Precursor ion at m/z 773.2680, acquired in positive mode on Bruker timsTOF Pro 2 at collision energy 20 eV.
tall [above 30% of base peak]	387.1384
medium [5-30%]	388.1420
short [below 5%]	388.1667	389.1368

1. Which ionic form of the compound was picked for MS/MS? [2M+H]+
2. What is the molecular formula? C20H20ClFN4O
3. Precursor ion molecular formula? C40H41Cl2F2N8O2+
4. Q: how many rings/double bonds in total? 12
